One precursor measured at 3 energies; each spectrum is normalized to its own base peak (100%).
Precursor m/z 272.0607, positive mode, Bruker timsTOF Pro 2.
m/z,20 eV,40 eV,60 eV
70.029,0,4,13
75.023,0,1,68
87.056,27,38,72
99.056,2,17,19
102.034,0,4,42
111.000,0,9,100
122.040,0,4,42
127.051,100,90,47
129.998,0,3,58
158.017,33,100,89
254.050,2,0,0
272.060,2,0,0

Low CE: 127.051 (C5H7N2O2+) most intense. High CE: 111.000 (C6H4Cl+) most intense.
{"adduct": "[M+H]+", "formula": "C11H11ClFN3O2", "smiles": "O=C(CNc1cccc(Cl)c1F)N1CCNC1=O"}
